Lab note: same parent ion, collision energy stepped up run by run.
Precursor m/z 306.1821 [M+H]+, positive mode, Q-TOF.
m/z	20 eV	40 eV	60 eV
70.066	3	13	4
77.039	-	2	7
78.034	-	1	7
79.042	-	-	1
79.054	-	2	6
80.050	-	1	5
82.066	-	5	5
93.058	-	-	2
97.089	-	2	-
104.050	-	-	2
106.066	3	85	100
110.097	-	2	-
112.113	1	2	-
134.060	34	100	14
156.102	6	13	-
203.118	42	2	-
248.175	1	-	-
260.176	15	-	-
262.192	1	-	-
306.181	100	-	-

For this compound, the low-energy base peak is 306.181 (C16H24N3O3+) and the high-energy base peak is 106.066 (C7H8N+).
{"fragments": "260.176 C15H22N3O+, 203.118 C12H15N2O+, 156.102 C8H14NO2+, 134.060 C8H8NO+, 106.066 C7H8N+, 70.066 C4H8N+", "formula": "C16H23N3O3", "smiles": "CCN(CC(=O)O)C1CC(NC(=O)CCc2ccncc2)C1"}
